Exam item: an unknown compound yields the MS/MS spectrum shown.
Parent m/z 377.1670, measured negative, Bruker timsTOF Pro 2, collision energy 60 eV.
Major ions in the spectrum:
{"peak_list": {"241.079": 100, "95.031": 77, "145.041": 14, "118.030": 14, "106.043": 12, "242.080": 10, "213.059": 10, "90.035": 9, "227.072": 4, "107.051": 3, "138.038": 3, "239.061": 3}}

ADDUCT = [M-H]-
FORMULA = C23H23FN2O2
SMILES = CCOc1cccc(CNCc2cccc(NC(=O)c3ccc(F)cc3)c2)c1
